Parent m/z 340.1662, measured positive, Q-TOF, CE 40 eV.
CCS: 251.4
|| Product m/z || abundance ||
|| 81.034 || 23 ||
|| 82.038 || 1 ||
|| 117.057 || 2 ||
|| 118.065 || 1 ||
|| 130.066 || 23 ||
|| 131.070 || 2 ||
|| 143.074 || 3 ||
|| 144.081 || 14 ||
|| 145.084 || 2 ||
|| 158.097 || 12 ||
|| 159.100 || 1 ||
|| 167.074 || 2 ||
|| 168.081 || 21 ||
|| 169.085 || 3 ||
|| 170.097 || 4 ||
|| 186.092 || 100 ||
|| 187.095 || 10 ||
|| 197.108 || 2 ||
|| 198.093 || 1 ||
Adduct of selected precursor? [M+H]+
Exact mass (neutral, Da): 339.1583
Formulas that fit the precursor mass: C19H21N3O3 (+1.9 ppm), C11H22F5N3O3 (+2.3 ppm), C18H26ClNO3 (-3.5 ppm), C9H19F6N7 (-5.0 ppm), C14H19F2N7O (-8.8 ppm); 44 CHNOPSFCl formulas within 10 ppm
Deduce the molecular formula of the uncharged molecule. C19H21N3O3
Formula, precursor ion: C19H22N3O3+
What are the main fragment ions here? 186.092 C12H12NO+; 130.066 C9H8N+; 81.034 C5H5O+
Groups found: amide, benzene ring, indole, furan
Identify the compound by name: N-({[(furan-2-yl)methyl]carbamoyl}methyl)-4-(1H-indol-3-yl)butanamide
Please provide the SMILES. C(=O)(CCCc1c[nH]c2ccccc12)NCC(=O)NCc1ccco1
